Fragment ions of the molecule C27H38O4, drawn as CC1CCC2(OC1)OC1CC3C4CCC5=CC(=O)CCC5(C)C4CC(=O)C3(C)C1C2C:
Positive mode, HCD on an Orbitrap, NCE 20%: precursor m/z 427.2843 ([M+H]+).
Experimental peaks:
Major (30-100%) | 313.2166,427.2846
Moderate (5-30%) | 295.2054,409.2729
